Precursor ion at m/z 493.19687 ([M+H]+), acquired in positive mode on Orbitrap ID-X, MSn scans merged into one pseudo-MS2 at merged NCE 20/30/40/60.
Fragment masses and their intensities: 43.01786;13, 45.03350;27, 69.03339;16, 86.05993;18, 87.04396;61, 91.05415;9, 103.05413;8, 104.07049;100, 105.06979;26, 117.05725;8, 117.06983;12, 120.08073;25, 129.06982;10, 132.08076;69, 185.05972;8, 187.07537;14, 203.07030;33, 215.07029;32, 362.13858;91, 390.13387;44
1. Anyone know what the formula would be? C27H28N2O7
2. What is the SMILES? N(CCCC(=O)O)C(=O)C(Cc1ccccc1)NC(=O)COc1ccc2c3c(c(=O)oc2c1)CCC3
